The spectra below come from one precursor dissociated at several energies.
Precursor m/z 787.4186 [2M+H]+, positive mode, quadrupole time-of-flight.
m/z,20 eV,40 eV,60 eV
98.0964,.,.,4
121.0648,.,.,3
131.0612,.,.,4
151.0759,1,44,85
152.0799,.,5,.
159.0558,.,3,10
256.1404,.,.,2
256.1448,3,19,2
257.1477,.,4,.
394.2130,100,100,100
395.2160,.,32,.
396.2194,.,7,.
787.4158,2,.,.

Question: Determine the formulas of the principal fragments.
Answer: 394.2130 C23H28N3O3+; 256.1448 C15H18N3O+; 159.0558 C9H7N2O+; 151.0759 C9H11O2+
Question: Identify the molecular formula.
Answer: C23H27N3O3
Question: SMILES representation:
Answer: C(c1ccc(OC)cc1OC)N(CC1CCC1)C(=O)Cc1c[nH]c2ncccc12
Question: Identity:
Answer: N-(cyclobutylmethyl)-N-[(2,4-dimethoxyphenyl)methyl]-2-{1H-pyrrolo[2,3-b]pyridin-3-yl}acetamide
